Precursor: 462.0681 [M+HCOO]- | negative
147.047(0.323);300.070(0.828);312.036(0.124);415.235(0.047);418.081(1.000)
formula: C20H19NO5S2
precursor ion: C21H20NO7S2-
smiles: Cc1ccsc1CN(C(=O)c1cc2ccccc2oc1=O)C1CCS(=O)(=O)C1
instrument: Bruker timsTOF Pro 2
collision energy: 20 eV
ccs: 201.9
